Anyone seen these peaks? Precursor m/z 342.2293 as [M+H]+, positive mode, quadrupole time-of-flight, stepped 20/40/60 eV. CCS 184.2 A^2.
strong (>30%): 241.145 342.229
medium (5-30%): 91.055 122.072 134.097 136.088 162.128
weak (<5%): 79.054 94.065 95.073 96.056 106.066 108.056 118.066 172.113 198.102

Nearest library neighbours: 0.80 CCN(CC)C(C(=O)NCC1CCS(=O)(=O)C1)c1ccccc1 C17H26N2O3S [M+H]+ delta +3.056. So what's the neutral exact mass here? 341.2216. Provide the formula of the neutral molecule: C19H27N5O. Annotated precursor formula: C19H28N5O+. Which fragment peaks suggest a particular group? 91.055 = benzyl/tropylium. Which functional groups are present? amide, tertiary amine, benzene ring, piperidine. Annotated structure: C(C(=O)N(CC)CC)(c1ccccc1)N1CCC(c2nnc[nH]2)CC1.
